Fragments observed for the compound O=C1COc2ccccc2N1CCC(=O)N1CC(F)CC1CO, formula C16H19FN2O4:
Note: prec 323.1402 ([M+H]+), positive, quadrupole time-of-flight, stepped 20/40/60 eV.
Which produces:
strong (>30%): 204.0662 134.0609 [C5H9FNO2+] 162.0559
medium (5-30%): 156.0826 [C8H11FNO+] 323.1407 [C16H20FN2O4+] 107.0501 305.1303 [C16H18FN2O3+] 174.0932 [C8H13FNO2+]
